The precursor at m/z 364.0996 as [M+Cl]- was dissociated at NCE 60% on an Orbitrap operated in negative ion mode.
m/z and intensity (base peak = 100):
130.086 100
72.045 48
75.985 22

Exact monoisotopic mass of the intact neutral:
329.1297
Possible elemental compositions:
C15H23NO5S (+1.5 ppm), C16H19N5OS (-2.5 ppm), C17H20N3O2P (+2.7 ppm), C12H22ClF2N3O3 (-4.8 ppm); 22 CHNOPSFCl formulas within 5 ppm
Anyone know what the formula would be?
C15H23NO5S
Formula, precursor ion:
C15H23ClNO5S-
Tentative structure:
COc1ccc(CCS(=O)(=O)NCC2(O)CCOCC2)cc1
